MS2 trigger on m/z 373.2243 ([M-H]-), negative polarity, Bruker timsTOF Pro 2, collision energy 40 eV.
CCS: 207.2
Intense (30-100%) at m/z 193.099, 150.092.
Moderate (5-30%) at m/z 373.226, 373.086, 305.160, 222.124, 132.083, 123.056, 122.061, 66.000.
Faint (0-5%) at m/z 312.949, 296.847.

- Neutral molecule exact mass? 374.2318
- Looking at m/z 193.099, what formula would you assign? C10H13N2O2-
- Which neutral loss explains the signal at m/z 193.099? C10H16N2O
- Elemental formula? C20H30N4O3
- Identify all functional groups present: amide; lactam; tertiary amine; piperazine
- In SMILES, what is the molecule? Cc1onc(C2CCCC2)c1C(=O)NC1CC2CN(C(C)C)CCN2C1=O
